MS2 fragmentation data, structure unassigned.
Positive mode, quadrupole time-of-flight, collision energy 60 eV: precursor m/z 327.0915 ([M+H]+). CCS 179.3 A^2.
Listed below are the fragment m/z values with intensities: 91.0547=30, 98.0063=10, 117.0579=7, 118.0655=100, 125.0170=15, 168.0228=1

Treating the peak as [M+H]+ leaves a neutral of 327.0915 - 1.0073 = 326.0842 Da.
Only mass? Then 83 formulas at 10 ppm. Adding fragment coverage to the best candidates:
C9H14N10S2 -0.6 ppm, 100%
C10H13F3N4O5 +1.3 ppm, 100%
C16H14N4O2S +1.5 ppm, 100%
Candidates C16H14N4O2S and C9H14N10S2 share identical fragment coverage; final call C16H14N4O2S (+1.5 ppm, RDBE 12).
Fragment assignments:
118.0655 C8H8N+, loss of C8H7N3O2S
117.0579 C8H7N+, loss of C8H8N3O2S
98.0063 C4H4NS+, loss of C12H11N3O2
91.0547 C7H7+, loss of C9H8N4O2S; benzyl/tropylium
Assign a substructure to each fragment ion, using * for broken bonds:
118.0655 *C1Cc2ccccc2N1*
117.0579 *C1Cc2ccccc2N1*
98.0063 *Cc1cncs1
91.0547 *Cc1ccccc1*
Spectrum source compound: CC(=O)N1c2ccccc2CC1c1nc(Cc2cncs2)no1, C16H14N4O2S.
Stereo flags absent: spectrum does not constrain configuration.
